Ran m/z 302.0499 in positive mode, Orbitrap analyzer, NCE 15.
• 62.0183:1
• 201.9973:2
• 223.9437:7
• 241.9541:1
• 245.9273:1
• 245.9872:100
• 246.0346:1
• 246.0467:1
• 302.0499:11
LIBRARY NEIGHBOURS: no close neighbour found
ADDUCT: [M+H]+
NEUTRAL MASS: 301.0426
FORMULA: C11H16BrN3O2
PRECURSOR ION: C11H17BrN3O2+
FRAGMENTS: 245.9872 C7H9BrN3O2+
SMILES: CC(C)(C)OC(=O)N1CCn2c(Br)cnc2C1
